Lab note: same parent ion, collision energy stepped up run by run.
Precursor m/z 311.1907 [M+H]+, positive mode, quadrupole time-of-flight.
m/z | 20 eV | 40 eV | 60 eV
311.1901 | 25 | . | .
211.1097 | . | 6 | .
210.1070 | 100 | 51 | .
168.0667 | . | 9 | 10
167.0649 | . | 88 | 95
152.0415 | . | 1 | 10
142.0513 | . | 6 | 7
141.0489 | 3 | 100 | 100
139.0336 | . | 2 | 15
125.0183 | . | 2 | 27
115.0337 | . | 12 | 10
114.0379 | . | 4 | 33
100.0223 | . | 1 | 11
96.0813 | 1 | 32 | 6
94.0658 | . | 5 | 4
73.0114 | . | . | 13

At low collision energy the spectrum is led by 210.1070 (C10H16N3S+); at high energy, 141.0489 (C6H9N2S+) takes over.
Fragments	210.1070 C10H16N3S+; 167.0649 C8H11N2S+; 152.0415 C7H8N2S+; 141.0489 C6H9N2S+; 139.0336 C6H7N2S+; 125.0183 C5H5N2S+; 115.0337 C4H7N2S+; 100.0223 C4H6NS+
Formula	C15H26N4OS
Smiles	CCN(CC)C(=O)C(C)N1CCN(c2nc(C)cs2)CC1
